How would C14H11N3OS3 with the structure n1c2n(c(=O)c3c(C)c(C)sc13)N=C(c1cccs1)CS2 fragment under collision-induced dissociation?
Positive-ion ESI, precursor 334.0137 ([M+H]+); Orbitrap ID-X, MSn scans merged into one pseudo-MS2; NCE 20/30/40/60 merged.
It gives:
Major [over 30%]: 166.0320, 275.0307, 334.0133 [C14H12N3OS3+]. Moderate [5 to 30%]: 44.9793 [CHS+], 53.0385, 58.9949, 65.0385, 67.0541, 77.0385, 94.0650, 104.0493, 111.0261, 122.0057 [C6H4NS+], 138.0371, 225.0150 [C9H9N2OS2+].
